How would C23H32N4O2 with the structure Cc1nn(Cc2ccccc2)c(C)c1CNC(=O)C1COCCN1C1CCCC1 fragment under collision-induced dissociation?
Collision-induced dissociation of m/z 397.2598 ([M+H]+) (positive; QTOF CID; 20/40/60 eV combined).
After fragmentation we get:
199.1241; 100 = C13H15N2+
91.0548; 35 = C7H7+
397.2598; 10 = C23H33N4O2+
154.1237; 6 = C9H16NO+
